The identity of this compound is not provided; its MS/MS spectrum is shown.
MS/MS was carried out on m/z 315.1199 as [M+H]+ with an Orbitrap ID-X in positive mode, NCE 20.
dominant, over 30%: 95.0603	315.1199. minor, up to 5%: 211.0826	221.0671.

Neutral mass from [M+H]+: 315.1199 - 1.0073 = 314.1126 Da.
Accurate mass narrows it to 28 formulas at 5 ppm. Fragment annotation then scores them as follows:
C12H16F2N6S +0.3 ppm, 100%
C14H14N6O3 -0.4 ppm, 100%
C14H22N2O2S2 +1.1 ppm, 100%
C9H15ClN10O +2.4 ppm, 100%
C11H15FN6O4 -4.0 ppm, 100%
Equal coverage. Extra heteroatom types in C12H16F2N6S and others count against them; C14H14N6O3 stands (-0.4 ppm, RDBE 11).
Main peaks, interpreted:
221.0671 C9H9N4O3+, loss of C5H6N2
95.0603 C5H7N2+, loss of C9H8N4O3
Putative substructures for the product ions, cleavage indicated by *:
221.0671 *C(=O)Cn1cnc2c1c(=O)n(C)c(=O)n2C
95.0603 *Nc1ccncc1
Best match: Cn1c(=O)c2c(ncn2CC(=O)Nc2ccncc2)n(C)c1=O [C14H14N6O3]
